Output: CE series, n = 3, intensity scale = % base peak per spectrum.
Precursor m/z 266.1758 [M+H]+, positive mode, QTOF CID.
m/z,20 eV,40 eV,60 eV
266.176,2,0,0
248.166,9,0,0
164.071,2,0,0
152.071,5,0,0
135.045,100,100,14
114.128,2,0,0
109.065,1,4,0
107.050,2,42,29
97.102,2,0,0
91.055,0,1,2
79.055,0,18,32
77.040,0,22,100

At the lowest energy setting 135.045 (C8H7O2+) is the base peak; at the highest, 77.040 (C6H5+) is.
FORMULA	C15H23NO3
SMILES	CCC(CC)C(O)CNC(=O)c1ccc(C)c(O)c1
